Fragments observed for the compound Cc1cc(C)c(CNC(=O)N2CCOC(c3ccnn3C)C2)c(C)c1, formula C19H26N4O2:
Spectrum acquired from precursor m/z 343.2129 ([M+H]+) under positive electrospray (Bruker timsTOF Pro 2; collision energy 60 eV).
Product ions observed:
large (>30%): 105.0704 [C8H9+]; 133.1016 [C10H13+]
medium (5-30%): 77.0394 [C6H5+]; 91.0550 [C7H7+]; 93.0706; 95.0610 [C5H7N2+]; 109.0405 [C5H5N2O+]; 115.0550 [C9H7+]; 117.0703 [C9H9+]; 118.0779 [C9H10+]; 131.0860 [C10H11+]
small (<5%): 79.0550; 103.0549 [C8H7+]; 123.0557 [C6H7N2O+]; 125.0715 [C6H9N2O+]; 132.0561 [C7H6N3+]
Ion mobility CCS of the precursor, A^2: 176.8
